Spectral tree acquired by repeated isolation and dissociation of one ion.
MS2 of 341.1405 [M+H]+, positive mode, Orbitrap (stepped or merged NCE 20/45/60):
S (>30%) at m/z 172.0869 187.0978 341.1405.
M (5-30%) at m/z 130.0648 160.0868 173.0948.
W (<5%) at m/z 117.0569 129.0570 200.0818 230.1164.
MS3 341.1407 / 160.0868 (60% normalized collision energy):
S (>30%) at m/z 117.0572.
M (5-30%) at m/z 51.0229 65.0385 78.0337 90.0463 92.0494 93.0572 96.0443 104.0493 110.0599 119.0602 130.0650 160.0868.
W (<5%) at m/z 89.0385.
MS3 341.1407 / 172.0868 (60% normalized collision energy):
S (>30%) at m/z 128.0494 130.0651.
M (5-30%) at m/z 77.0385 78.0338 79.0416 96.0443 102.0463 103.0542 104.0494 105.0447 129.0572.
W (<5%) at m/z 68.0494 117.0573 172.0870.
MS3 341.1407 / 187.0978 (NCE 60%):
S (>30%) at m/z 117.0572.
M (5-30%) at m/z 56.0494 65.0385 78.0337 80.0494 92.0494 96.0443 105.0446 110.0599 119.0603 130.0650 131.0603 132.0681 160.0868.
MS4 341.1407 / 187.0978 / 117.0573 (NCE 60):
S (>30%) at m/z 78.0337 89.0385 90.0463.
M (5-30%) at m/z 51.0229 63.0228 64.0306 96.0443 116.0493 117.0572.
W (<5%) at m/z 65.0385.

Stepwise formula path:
C18H18FN4O2+, minus C9H8FNO2 gives C9H10N3+
C18H18FN4O2+, minus C8H8FNO2 gives C10H10N3+
C18H18FN4O2+, minus C8H7FO2 gives C10H11N4+, minus C2H4N3 gives C8H7N+
Q: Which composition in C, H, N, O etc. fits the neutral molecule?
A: C18H17FN4O2
Q: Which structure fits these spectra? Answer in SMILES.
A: Cn1nc(-c2ccccn2)cc1CNC(=O)COc1ccccc1F
